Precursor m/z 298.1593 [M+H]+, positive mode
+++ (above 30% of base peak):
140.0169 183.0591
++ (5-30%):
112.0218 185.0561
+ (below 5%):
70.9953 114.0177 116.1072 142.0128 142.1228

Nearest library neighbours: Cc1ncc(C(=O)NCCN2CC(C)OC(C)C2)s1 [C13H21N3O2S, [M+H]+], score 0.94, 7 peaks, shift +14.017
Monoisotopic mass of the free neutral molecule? 297.1511
Elemental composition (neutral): C14H23N3O2S
MS2 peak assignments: 183.0591 C8H11N2OS+; 140.0169 C6H6NOS+; 112.0218 C5H6NS+
Structural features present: amide, tertiary amine, morpholine, thiazole
2D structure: Cc1nc(C)c(C(=O)NCCN2CCOC(C)(C)C2)s1
Name: N-[2-(2,2-dimethylmorpholin-4-yl)ethyl]-2,4-dimethyl-1,3-thiazole-5-carboxamide
Instrument: Bruker timsTOF Pro 2
CE: 40 eV
CCS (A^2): 170.7
